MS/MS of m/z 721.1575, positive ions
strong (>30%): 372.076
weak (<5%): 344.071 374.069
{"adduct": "[2M+Na]+", "formula": "C14H13ClFN7O", "instrument": "Bruker timsTOF Pro 2", "collision_energy": "20/40/60 eV combined", "ccs": "254.8"}
